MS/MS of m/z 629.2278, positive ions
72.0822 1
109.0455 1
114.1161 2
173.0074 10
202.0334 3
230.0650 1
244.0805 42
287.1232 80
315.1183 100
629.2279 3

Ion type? [2M+H]+. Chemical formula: C14H19FN2O3S. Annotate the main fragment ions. 244.0805 C11H15FNO2S+. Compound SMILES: c1(F)cccc(C)c1S(=O)(=O)N1CCCNC(=O)C1CC. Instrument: Bruker timsTOF Pro 2. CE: 20/40/60 eV combined. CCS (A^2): 230.7.
